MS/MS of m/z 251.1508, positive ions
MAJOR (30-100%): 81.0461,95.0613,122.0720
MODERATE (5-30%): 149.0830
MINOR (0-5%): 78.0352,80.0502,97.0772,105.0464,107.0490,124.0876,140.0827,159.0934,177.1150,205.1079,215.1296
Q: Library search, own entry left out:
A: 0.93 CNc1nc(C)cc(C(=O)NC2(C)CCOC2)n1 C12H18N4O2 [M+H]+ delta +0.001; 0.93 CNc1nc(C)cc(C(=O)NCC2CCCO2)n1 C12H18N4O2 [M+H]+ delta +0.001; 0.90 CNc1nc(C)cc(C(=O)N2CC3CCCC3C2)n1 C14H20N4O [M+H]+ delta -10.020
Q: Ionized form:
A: [M+H]+
Q: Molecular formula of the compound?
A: C12H18N4O2
Q: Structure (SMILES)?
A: CNc1nc(C)cc(C(=O)NCC2(O)CCC2)n1
Q: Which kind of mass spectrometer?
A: Bruker timsTOF Pro 2
Q: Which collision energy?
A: 40 eV
Q: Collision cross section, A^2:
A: 166.3
